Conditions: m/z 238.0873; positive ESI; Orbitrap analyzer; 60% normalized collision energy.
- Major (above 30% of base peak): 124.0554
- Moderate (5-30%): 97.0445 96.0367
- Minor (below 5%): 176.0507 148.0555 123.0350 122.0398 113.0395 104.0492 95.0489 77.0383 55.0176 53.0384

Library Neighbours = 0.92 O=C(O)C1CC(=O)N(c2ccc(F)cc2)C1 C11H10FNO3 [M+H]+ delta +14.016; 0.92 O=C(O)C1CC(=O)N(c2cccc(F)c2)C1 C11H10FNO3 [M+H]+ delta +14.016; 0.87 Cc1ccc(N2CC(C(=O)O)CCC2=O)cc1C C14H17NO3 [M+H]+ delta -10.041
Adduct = [M+H]+
Candidate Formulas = C9H17Cl2N3 (+0.3 ppm), C12H12FNO3 (-0.4 ppm), C10H14F3NS (+0.5 ppm), C7H13ClFN5O (+3.2 ppm), C15H11NO2 (+4.4 ppm); 7 CHNOPSFCl formulas within 5 ppm
Formula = C12H12FNO3
Precursor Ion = C12H13FNO3+
Smiles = O=C(O)C1CCC(=O)N(c2cccc(F)c2)C1
